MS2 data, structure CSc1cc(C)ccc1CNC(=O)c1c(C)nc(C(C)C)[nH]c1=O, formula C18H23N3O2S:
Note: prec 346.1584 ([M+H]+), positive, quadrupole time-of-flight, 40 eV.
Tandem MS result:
91.0549/28 C7H7+
105.0703/276 C8H9+
107.0860/291 C8H11+
136.0347/27 C8H8S+
151.0580/999 C9H11S+
179.0817/55 C9H11N2O2+
